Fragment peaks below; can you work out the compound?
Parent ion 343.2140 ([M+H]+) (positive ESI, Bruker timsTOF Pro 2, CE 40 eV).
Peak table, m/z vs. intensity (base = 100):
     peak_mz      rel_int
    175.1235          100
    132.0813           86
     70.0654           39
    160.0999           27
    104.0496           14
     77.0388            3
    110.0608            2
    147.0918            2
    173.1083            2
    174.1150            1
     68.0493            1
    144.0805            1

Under [M+H]+, neutral M equals 343.2140 - 1.0073 = 342.2067 Da.
Mass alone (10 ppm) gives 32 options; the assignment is C19H26N4O2, error +3.4 ppm, RDBE 9.
Given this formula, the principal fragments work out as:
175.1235 C11H15N2+, loss of C8H12N2O2
160.0999 C10H12N2+, loss of C9H15N2O2
132.0813 C9H10N+, loss of C10H17N3O2
104.0496 C7H6N+, loss of C12H21N3O2
70.0654 C4H8N+, loss of C15H19N3O2
We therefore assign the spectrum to Cc1noc(C)c1CNC(=O)CCN1CCN(c2ccccc2)CC1, a compound of formula C19H26N4O2.
